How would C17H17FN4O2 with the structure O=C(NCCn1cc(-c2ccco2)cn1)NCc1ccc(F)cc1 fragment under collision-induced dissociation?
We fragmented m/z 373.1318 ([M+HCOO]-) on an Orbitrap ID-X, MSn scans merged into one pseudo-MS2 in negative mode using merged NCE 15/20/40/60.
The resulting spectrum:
**major, >30%** 44.9978, 133.0407 [C7H5N2O-]
**moderate, 5-30%** 327.1263 [C17H16FN4O2-]
**minor, <5%** 41.9984 [CNO-], 77.0396 [C6H5-], 95.0503, 132.0329 [C7H4N2O-], 373.1340
